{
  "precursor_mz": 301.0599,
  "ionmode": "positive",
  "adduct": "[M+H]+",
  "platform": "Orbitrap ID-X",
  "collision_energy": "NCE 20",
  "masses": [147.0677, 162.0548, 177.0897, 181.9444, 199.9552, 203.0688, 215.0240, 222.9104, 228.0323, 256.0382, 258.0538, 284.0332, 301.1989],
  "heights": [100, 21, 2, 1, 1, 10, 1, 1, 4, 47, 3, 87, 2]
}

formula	C10H12N4O5S
smiles	CN1c2cc(O)c(N=NC(N)=O)cc2CC1S(=O)(=O)O
name	Carbazochrome sulfonic acid
